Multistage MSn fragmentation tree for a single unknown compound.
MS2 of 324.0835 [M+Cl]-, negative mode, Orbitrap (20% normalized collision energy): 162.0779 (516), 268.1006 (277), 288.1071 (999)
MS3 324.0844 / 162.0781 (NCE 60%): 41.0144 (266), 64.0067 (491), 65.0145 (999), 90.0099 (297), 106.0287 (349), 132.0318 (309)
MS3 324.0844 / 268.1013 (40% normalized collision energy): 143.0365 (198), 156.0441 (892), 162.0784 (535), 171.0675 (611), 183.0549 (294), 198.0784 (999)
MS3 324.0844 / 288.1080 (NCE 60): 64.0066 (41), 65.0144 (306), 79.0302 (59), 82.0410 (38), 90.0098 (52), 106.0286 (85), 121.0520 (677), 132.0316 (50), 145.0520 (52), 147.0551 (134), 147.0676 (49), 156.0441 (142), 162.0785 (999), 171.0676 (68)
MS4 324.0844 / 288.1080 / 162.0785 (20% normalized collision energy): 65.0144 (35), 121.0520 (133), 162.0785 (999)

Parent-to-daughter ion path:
C11H14ClF3N5O-, minus C4H6ClF3O gives C7H8N5-
C11H14ClF3N5O-, minus ClFH2 gives C11H12F2N5O-
C11H14ClF3N5O-, minus ClH gives C11H13F3N5O-, minus C4H5F3O gives C7H8N5-
What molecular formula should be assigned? C11H14F3N5O. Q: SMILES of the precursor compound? Cc1nc(NC(CO)CC(F)(F)F)c2cnn(C)c2n1.
